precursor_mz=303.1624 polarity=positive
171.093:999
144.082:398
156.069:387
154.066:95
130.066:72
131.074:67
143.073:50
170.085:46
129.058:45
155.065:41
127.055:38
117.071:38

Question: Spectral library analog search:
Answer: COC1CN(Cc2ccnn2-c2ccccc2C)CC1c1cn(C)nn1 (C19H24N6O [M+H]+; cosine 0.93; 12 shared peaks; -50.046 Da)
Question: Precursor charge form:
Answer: [M+H]+
Question: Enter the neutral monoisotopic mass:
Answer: 302.1543
Question: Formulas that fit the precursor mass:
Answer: C16H19FN4O (+2.8 ppm), C10H21F3N4O3 (-4.8 ppm), C9H16F2N10 (+7.9 ppm); 22 CHNOPSFCl formulas within 10 ppm
Question: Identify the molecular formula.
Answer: C16H19FN4O
Question: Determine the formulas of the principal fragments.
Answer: 130.066 C6H9FNO+
Question: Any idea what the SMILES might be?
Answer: c1cc(CN2CC(F)CC2C(N)=O)n(-c2ccccc2C)n1
Question: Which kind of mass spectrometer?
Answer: Bruker timsTOF Pro 2
Question: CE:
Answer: 40 eV
Question: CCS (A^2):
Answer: 165.3
